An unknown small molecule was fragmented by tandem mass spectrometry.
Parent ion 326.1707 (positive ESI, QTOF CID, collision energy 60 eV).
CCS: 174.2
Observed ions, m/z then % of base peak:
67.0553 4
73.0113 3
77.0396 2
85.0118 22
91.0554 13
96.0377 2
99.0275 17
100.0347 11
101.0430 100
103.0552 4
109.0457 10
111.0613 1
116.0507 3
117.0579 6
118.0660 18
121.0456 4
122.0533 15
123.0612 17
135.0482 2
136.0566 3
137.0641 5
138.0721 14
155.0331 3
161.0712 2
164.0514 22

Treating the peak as [M+H]+ leaves a neutral of 326.1707 - 1.0073 = 325.1634 Da.
Mass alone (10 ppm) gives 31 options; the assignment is C16H24FN3OS, error +3.1 ppm, RDBE 6.
MS2 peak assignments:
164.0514 C9H7FNO+, loss of C7H18N2S
138.0721 C8H9FN+, loss of C8H16N2OS
137.0641 C8H8FN+, loss of C8H17N2OS
123.0612 C8H8F+, loss of C8H17N3OS
122.0533 C8H7F+, loss of C8H18N3OS
121.0456 C8H6F+, loss of C8H19N3OS
109.0457 C7H6F+, loss of C9H19N3OS; fluorobenzyl
101.0430 C5H9S+, loss of C11H16FN3O
67.0553 C5H7+, loss of C11H18FN3OS
Q: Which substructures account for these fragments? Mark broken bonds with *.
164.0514 *Cc1cc(CNC(*)=O)ccc1F
123.0612 *Cc1ccc(F)c(C*)c1
122.0533 *Cc1ccc(F)c(C*)c1
121.0456 *Cc1ccc(F)c(C*)c1
Taken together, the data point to c1(CNC(=O)NC2CCCSC2)ccc(F)c(CN(C)C)c1 (C16H24FN3OS).
